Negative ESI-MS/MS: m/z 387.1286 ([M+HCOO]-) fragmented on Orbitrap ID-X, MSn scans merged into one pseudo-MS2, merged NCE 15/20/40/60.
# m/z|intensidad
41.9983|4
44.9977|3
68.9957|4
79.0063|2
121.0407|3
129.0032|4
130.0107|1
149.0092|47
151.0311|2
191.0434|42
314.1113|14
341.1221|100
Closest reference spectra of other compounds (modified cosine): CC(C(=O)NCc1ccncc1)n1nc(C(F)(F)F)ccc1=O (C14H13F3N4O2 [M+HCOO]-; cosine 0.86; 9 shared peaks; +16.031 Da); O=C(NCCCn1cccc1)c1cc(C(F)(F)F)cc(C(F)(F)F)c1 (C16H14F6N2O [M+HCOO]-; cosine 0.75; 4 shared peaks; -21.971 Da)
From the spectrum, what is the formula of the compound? C15H17F3N4O2
Can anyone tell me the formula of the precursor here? C16H18F3N4O4-
Compute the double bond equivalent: 8
Proposed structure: CC(C(=O)NC1(C#N)CCCCC1)n1nc(C(F)(F)F)ccc1=O
Identify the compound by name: N-(1-cyanocyclohexyl)-2-[6-oxo-3-(trifluoromethyl)-1,6-dihydropyridazin-1-yl]propanamide
